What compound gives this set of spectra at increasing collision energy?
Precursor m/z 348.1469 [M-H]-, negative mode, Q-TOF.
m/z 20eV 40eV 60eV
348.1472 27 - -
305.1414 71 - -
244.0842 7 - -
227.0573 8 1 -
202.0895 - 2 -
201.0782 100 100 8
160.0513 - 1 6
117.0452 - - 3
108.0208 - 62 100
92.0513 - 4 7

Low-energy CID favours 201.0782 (C10H9N4O-), whereas high-energy CID favours 108.0208 (C4H2N3O-).
Peak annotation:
305.1414 C18H17N4O-, 201.0782 C10H9N4O-, 108.0208 C4H2N3O-
Identify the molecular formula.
C19H19N5O2
Resolved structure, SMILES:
NC(=O)Nc1cccc(C(=O)Nc2ccnn2CCc2ccccc2)c1
